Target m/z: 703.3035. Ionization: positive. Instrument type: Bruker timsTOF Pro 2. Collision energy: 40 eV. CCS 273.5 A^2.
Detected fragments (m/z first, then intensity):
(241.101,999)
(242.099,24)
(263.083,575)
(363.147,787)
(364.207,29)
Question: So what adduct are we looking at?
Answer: [2M+Na]+
Question: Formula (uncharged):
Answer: C15H24N4O3S
Question: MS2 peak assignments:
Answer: 263.083 C11H16N2NaO2S+
Question: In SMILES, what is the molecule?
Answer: c1(C)nc(SC(C)C(=O)NC(=O)NC2CC2)n(CCOC)c1C
